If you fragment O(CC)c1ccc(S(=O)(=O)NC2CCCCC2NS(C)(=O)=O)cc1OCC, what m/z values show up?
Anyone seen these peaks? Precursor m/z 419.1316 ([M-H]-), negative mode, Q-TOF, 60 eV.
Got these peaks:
122.025:100 93.997:47 185.987:24 215.026:21 151.064:19 78.973:19 200.002:12 136.040:7 244.065:6 94.029:5 163.078:2 214.018:2
